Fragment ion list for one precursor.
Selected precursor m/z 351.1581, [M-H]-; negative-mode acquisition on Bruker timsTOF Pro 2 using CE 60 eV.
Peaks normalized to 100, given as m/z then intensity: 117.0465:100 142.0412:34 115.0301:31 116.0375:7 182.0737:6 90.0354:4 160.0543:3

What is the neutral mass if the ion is [M-H]-? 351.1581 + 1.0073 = 352.1654 Da.
Mass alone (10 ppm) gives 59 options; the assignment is C18H20N6O2, error +1.7 ppm, RDBE 12.
Annotated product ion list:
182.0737 C11H8N3-, loss of C7H11N3O2
142.0412 C8H4N3-, loss of C10H15N3O2
117.0465 C7H5N2-, loss of C11H14N4O2
116.0375 C7H4N2-, loss of C11H15N4O2
115.0301 C7H3N2-, loss of C11H16N4O2
90.0354 C6H4N-, loss of C12H15N5O2
Portions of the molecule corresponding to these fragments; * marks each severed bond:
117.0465 *c1cccc2cn[nH]c12
116.0375 *c1cccc2cn[nH]c12
115.0301 *c1cccc2cn[nH]c12
In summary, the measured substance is CN1C(=O)CCC(NC(=O)c2cccc3cn[nH]c23)C1c1nccn1C, of composition C18H20N6O2.
